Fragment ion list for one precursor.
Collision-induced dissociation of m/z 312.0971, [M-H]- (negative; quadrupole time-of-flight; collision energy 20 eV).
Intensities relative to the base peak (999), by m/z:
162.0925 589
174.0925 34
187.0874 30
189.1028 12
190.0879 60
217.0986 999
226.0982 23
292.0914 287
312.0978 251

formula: C14H14F3N3O2
smiles: CC(C)c1ccc(C(=O)NCc2nc(C(F)(F)F)no2)cc1
name: 4-(propan-2-yl)-N-{[3-(trifluoromethyl)-1,2,4-oxadiazol-5-yl]methyl}benzamide
